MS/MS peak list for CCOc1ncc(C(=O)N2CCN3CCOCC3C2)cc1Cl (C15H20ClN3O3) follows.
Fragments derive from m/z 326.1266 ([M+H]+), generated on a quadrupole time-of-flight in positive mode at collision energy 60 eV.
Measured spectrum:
pico m/z 155.985, int. 999 (C6H3ClNO2+)
pico m/z 127.990, int. 907 (C5H3ClNO+)
pico m/z 72.984, int. 881
pico m/z 99.995, int. 268 (C4H3ClN+)
